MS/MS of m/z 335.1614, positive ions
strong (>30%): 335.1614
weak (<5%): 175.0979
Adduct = [M+H]+
Formula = C18H18N6O
Fragments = 175.0979 C9H11N4+
Smiles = Cn1c(N2CCN(c3nc4ccccc4o3)CC2)nc2cccnc21
Name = 2-(4-{3-methyl-3H-imidazo[4,5-b]pyridin-2-yl}piperazin-1-yl)-1,3-benzoxazole
Instrument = Orbitrap ID-X
Collision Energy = NCE 20
